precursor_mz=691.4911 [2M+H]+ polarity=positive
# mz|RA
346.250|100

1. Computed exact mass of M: 345.2416
2. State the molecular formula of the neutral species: C20H31N3O2
3. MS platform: Bruker timsTOF Pro 2
4. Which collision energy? 20 eV
5. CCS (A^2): 262.8
